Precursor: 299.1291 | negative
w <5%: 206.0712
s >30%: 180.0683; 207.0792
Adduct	[M-H]-
Formula	C19H16N4
Precursor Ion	C19H15N4-
Groups	aniline nitrogen, benzene ring, pyridine, imidazole
Smiles	c1cncc(CNc2cccc(-c3nc4ccccc4[nH]3)c2)c1
Instrument	Orbitrap ID-X
Collision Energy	NCE 60%
